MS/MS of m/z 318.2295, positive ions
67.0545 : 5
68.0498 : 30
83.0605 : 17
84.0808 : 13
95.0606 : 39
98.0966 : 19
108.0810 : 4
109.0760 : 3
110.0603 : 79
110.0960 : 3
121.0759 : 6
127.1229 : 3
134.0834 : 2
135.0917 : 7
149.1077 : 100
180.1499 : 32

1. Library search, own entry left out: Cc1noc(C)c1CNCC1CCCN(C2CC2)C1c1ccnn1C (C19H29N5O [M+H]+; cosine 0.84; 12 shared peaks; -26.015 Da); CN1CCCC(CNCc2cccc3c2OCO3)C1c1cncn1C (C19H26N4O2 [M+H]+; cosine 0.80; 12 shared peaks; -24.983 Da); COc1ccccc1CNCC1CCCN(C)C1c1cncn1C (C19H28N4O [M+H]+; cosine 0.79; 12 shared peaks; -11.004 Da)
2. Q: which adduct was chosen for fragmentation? [M+H]+
3. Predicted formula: C17H27N5O
4. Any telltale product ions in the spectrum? 84.0808 = tetrahydropyridinium (piperidine type)
5. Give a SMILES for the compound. Cc1noc(C)c1CNCC1CCCN(C)C1c1ccnn1C
6. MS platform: Bruker timsTOF Pro 2
7. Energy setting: 40 eV
8. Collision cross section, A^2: 175.7
